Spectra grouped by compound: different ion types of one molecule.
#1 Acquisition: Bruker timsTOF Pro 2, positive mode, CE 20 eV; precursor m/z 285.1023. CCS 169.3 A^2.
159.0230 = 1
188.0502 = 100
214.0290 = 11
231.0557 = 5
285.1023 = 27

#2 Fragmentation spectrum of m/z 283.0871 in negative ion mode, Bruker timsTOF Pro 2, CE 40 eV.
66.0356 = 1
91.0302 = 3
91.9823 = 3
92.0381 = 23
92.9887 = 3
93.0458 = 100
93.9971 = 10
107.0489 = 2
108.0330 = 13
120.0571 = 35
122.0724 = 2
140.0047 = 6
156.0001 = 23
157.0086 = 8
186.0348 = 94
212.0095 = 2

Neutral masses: 284.0950 from 285.1023 as [M+H]+, 284.0944 from 283.0871 as [M-H]-.
Formula	C11H16N4O3S
Fragments	from the [M-H]- precursor, 186.0348 C6H8N3O2S-, 156.0001 C5H4N2O2S-, 120.0571 C6H6N3-, 93.0458 C5H5N2-, 92.0381 C5H4N2-
Smiles	CNS(=O)(=O)c1ccc(NC(=O)NC2CCC2)nc1
Name	3-cyclobutyl-1-[5-(methylsulfamoyl)pyridin-2-yl]urea
